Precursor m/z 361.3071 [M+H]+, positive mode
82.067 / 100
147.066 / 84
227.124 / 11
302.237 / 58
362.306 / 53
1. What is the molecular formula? C20H36N6
2. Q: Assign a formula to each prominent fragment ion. 302.237 C17H28N5+, 147.066 C7H7N4+, 82.067 C5H8N+
3. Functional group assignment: secondary amine; piperidine
4. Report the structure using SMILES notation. CC(C)NC1CCN(c2cncc(N3CCC(NC(C)C)CC3)n2)CC1
5. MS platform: Bruker timsTOF Pro 2
6. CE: stepped 20/40/60 eV
7. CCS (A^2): 202.7
